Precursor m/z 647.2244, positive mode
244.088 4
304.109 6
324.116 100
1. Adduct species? [2M+H]+
2. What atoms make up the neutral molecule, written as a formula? C15H15F2N3O3
3. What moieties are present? ester; methoxy; benzene ring
4. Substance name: methyl 3-[difluoro(phenoxy)methyl]-5H,6H,7H,8H-[1,2,4]triazolo[4,3-a]pyridine-7-carboxylate
5. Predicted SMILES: COC(=O)C1CCn2c(nnc2C(F)(F)Oc2ccccc2)C1
6. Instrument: Bruker timsTOF Pro 2
7. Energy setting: 20/40/60 eV combined
8. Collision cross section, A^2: 252.0
